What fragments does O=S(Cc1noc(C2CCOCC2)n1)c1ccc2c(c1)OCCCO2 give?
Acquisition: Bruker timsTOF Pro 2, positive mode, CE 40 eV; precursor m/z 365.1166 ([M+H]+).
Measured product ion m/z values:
67.0549, 5.9% [C5H7+]; 83.0501, 2.1% [C5H7O+]; 85.0657, 37.6% [C5H9O+]; 109.0290, 4.9% [C6H5O2+]; 113.0601, 5.0%; 121.0294, 15.5% [C7H5O2+]; 122.0365, 10.3% [C7H6O2+]; 138.9856, 3.3% [C6H3O2S+]; 150.0682, 100.0% [C9H10O2+]; 153.0015, 11.4% [C7H5O2S+]; 153.0369, 2.1% [C8H9OS+]; 156.9963, 3.2% [C6H5O3S+]; 167.9884, 3.8%; 168.0900, 29.0% [C8H12N2O2+]; 168.9966, 16.7% [C7H5O3S+]; 181.0321, 18.3% [C9H9O2S+]; 191.0824, 3.3%; 197.0275, 44.6% [C9H9O3S+]; 198.0352, 81.5%; 235.0537, 4.2% [C11H11N2O2S+]
Collision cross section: 182.9
